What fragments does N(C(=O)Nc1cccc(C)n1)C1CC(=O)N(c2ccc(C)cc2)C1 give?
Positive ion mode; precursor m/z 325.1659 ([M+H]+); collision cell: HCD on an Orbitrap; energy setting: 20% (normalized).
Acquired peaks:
Intense (>30%):
174.0916 [C11H12NO+] 152.0819 [C7H10N3O+]
Moderate (5-30%):
325.1664 [C18H21N4O2+] 175.0869 [C10H11N2O+] 135.0554 [C7H7N2O+] 109.0761 [C6H9N2+]
Faint (<5%):
307.1561 [C18H19N4O+] 217.0977 [C12H13N2O2+] 191.1181 [C11H15N2O+] 151.0868
